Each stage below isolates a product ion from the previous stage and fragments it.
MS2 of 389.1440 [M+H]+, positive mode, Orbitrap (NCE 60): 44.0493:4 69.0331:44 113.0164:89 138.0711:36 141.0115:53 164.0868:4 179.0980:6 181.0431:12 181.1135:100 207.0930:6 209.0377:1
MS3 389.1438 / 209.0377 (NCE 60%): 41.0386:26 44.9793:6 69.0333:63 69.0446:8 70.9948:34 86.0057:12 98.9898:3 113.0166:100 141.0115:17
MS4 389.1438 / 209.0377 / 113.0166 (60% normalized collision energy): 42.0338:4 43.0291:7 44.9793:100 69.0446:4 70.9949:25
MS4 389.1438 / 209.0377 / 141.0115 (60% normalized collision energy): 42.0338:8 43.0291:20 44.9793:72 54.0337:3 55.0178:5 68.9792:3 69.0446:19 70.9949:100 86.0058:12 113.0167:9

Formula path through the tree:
C19H22FN4O2S+, minus C10H13FN2 gives C9H9N2O2S+, minus C5H4O2 gives C4H5N2S+
C19H22FN4O2S+, minus C10H13FN2 gives C9H9N2O2S+, minus C4H4O gives C5H5N2OS+
1. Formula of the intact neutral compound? C19H21FN4O2S
2. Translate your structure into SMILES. s1cc(CC(=O)N2CCN(c3ccc(F)cc3)CC2)nc1NC(=O)C1CC1
